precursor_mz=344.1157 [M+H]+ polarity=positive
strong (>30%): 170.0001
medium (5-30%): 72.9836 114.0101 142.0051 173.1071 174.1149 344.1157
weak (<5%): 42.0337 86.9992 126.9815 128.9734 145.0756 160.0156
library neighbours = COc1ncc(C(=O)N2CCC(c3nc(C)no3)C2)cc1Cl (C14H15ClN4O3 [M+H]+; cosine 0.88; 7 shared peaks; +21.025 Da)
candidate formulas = C18H18ClN3O2 (-1.0 ppm), C9H20ClFN7O2P (-1.3 ppm), C14H16F3N5S (+1.7 ppm), C13H15F2N5O4 (-2.3 ppm); 33 CHNOPSFCl formulas within 5 ppm
formula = C18H18ClN3O2
rdbe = 11
smiles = c1nc(OC)c(Cl)cc1C(=O)N1CCN(C2CC2)c2ccccc21
instrument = Orbitrap ID-X
collision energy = merged NCE 20/30/60
